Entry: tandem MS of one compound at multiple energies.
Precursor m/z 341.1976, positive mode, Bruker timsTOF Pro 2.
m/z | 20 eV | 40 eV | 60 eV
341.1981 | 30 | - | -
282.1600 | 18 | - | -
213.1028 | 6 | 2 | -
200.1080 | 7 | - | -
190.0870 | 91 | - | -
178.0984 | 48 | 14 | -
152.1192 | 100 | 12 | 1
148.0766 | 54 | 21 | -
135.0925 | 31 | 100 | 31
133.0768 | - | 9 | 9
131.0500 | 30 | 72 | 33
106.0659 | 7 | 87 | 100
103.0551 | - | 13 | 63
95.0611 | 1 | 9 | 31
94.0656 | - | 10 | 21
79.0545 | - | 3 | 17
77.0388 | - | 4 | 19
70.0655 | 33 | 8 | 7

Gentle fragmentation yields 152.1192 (C8H14N3+) as the main ion, while stronger fragmentation makes 106.0659 (C7H8N+) the main ion.
1. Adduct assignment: [M+H]+
2. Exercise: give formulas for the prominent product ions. 282.1600 C17H20N3O+; 190.0870 C11H12NO2+; 178.0984 C9H12N3O+; 152.1192 C8H14N3+; 148.0766 C9H10NO+; 135.0925 C8H11N2+; 131.0500 C9H7O+; 106.0659 C7H8N+
3. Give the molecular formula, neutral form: C19H24N4O2
4. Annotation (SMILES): Cn1cc(C2CCCN2C(=O)CC(NC(C)=O)c2ccccc2)cn1
